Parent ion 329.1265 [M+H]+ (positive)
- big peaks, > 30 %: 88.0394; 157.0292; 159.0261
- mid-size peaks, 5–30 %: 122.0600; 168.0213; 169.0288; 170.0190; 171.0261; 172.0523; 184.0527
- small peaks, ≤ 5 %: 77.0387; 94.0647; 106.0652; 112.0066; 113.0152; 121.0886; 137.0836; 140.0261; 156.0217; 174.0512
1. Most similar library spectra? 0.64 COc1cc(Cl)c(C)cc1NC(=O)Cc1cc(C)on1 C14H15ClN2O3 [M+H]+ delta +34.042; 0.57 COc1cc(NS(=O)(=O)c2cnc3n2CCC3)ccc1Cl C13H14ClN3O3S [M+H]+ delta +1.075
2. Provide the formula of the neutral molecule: C15H21ClN2O4
3. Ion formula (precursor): C15H22ClN2O4+
4. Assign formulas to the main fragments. 172.0523 C8H11ClNO+, 168.0213 C8H7ClNO+, 157.0292 C10H5O2+, 122.0600 C7H8NO+, 88.0394 C3H6NO2+
5. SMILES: COc1cc(Cl)c(C)cc1NC(=O)CN(CC(=O)O)C(C)C
6. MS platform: Bruker timsTOF Pro 2
7. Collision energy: 60 eV
8. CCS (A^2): 178.3
